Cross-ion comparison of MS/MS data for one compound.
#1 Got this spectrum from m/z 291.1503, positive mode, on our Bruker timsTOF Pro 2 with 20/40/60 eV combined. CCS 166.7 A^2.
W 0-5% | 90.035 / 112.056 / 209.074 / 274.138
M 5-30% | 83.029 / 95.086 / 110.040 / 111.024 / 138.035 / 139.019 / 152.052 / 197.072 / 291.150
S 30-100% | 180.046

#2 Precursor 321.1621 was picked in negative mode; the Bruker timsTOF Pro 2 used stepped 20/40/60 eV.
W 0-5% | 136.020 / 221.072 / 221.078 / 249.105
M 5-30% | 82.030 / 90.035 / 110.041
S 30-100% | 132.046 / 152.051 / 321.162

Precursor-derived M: 322.1692 from 291.1503 as [M+H-CH3OH]+, 322.1694 from 321.1621 as [M-H]-.
Formula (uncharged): C17H23FN2O3
Peak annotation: from the [M+H-CH3OH]+ precursor, 180.046 C9H7FNO2+, 152.052 C8H7FNO+, 138.035 C7H5FNO+, 110.040 C6H5FN+, 95.086 C7H11+
Annotation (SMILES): COC1(C)CC(NC(=O)c2cc(NC(C)=O)ccc2F)C1(C)C
